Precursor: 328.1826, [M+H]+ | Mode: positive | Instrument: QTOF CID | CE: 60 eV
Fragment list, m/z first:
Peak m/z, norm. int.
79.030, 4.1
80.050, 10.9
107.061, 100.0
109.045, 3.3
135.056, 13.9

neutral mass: 327.1747
precursor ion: C19H23FN3O+
fragments: 135.056 C7H7N2O+, 109.045 C7H6F+, 107.061 C6H7N2+, 80.050 C5H6N+
diagnostic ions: 109.045 = fluorobenzyl
formula: C19H22FN3O
smiles: O=C(CCc1ccncn1)N1CCCC(c2ccc(F)cc2)CC1
